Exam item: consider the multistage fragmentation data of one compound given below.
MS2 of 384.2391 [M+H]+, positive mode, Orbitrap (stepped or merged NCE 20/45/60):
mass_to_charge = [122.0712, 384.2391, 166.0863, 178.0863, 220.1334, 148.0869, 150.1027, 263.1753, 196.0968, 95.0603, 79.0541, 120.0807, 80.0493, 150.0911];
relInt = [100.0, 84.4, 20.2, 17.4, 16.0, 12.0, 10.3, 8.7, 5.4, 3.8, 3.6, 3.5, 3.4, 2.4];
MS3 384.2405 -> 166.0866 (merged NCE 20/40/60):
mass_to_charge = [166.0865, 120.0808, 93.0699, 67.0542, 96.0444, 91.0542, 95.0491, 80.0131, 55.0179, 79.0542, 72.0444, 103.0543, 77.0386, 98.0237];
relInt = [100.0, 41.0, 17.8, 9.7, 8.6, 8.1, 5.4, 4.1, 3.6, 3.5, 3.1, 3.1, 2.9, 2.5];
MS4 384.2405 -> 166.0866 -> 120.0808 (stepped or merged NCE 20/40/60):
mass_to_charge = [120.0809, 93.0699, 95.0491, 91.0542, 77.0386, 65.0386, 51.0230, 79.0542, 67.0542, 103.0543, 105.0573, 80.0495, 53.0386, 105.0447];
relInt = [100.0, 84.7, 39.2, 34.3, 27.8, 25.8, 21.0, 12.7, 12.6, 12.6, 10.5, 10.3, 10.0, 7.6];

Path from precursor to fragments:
C21H30N5O2+ -(C12H18N4)-> C9H12NO2+ -(CH2O2)-> C8H10N+
FORMULA	C21H29N5O2
CLASS	Piperazines
SMILES	O=C1C2C3CCC(C3)C2C(=O)N1CCCCN1CCN(c2ncccn2)CC1
NAME	Tandospirone
